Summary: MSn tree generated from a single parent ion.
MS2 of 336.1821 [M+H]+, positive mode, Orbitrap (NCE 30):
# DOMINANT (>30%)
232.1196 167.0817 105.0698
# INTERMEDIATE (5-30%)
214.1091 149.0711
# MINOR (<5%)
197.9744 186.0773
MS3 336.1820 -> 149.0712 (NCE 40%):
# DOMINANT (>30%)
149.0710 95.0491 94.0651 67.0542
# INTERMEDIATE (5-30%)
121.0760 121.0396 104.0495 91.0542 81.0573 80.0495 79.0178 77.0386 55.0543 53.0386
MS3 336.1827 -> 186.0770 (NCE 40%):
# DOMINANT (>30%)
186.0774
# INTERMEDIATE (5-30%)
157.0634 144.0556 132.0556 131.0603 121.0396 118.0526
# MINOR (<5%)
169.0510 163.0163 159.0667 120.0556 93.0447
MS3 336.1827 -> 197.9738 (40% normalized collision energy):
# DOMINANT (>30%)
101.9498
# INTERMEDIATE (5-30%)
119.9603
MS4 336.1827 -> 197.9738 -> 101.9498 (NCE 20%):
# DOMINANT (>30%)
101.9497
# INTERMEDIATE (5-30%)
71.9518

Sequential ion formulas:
C19H22N5O+ -(C11H13N3)-> C8H9N2O+
C19H22N5O+ -(C10H14O)-> C9H8N5+
- Formula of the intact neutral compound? C19H21N5O
- Which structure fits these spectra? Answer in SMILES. c1cccc(C(C)n2ccc(NC(=O)c3n[nH]c4c3CCCC4)n2)c1
